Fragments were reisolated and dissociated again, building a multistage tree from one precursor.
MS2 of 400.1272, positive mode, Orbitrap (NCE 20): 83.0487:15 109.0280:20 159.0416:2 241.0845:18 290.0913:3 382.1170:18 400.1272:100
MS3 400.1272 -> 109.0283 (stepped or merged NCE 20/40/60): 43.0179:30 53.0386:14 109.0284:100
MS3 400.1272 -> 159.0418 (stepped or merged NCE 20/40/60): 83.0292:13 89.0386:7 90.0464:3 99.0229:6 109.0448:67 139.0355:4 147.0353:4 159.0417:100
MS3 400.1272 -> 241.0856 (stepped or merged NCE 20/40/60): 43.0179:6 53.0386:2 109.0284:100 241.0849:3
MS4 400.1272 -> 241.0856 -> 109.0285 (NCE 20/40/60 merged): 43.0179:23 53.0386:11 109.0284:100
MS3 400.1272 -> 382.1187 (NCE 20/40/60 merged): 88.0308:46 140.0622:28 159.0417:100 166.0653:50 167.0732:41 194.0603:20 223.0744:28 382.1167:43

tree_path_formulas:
C21H17F3N3O2+ -(C15H12F3N3)-> C6H5O2+
C21H17F3N3O2+ -(C13H11N3O2)-> C8H6F3+
C21H17F3N3O2+ -(C8H6F3)-> C13H11N3O2+ -(C7H6N3)-> C6H5O2+
C21H17F3N3O2+ -(H2O)-> C21H15F3N3O+
1. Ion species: [M+H]+
2. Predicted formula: C21H16F3N3O2
3. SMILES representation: N(C(=O)c1ccoc1C)c1nn(Cc2ccc(C(F)(F)F)cc2)c2ccccc12
4. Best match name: NP-G2-044
